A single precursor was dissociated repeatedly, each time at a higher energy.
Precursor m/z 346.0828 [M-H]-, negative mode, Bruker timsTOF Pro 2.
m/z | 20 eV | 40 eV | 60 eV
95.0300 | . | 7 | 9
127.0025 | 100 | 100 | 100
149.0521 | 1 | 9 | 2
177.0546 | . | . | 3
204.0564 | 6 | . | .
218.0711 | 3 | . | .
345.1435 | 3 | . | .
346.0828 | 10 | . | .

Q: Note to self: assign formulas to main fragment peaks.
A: 127.0025 C6H4FS-
Q: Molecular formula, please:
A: C17H15F2N3OS
Q: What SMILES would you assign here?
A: Cn1c(CNC(=O)CSc2ccc(F)cc2)nc2cc(F)ccc21
